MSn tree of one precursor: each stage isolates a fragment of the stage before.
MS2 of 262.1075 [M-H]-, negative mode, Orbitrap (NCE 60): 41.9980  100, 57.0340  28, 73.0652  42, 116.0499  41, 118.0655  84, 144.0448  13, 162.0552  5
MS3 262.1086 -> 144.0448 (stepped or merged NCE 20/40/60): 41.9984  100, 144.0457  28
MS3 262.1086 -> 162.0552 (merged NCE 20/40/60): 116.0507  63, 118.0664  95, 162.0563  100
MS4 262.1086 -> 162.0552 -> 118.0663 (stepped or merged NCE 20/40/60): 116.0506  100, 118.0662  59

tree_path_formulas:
C14H16NO4- -(C5H10O3)-> C9H6NO-
C14H16NO4- -(C5H8O2)-> C9H8NO2- -(CO2)-> C8H8N-
formula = C14H17NO4
smiles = CC(C)(C)OC(=O)N1CCc2cccc(C(=O)O)c21
